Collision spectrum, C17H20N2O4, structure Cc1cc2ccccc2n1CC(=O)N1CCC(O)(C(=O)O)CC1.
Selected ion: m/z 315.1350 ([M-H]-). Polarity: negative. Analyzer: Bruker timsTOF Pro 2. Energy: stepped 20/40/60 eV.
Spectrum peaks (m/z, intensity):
abundant (over 30%): 144.0665, 315.1352. less abundant (5 to 30%): 98.0616, 187.0878. low abundance (up to 5%): 69.0349.
